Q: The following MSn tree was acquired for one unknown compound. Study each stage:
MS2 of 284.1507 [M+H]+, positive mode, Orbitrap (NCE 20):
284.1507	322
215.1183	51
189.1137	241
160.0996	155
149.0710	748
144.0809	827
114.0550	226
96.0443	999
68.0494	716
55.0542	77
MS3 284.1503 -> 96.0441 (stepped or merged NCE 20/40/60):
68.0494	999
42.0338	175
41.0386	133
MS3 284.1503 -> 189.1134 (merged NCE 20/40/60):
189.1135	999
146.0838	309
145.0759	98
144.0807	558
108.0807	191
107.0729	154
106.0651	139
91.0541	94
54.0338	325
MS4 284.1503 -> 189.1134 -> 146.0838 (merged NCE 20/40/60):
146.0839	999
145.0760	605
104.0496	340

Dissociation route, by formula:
C15H18N5O+ -(C10H12N4)-> C5H6NO+
C15H18N5O+ -(C5H5NO)-> C10H13N4+ -(CH3N2)-> C9H10N2+
{"formula": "C15H17N5O", "smiles": "Cc1nc(Cn2cc(CN(C)c3ccccc3)nn2)co1"}
